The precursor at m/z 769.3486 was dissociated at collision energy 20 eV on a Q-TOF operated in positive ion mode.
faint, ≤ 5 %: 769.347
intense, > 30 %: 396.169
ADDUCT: [2M+Na]+
FORMULA: C23H23N3O2
FRAGMENTS: 396.169 C23H23N3NaO2+
RDBE: 14
